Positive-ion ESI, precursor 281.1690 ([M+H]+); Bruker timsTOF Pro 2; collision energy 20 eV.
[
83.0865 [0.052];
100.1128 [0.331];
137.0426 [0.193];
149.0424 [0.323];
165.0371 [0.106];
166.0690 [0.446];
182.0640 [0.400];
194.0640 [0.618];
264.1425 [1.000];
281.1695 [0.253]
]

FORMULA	C15H24N2OS
FRAGMENTS	264.1425 C15H22NOS+, 182.0640 C9H12NOS+, 165.0371 C9H9OS+, 149.0424 C9H9S+, 137.0426 C8H9S+, 100.1128 C6H14N+, 83.0865 C6H11+
RDBE	5
SMILES	Cc1ccccc1SCC(=O)NC(C)(CN)C(C)C
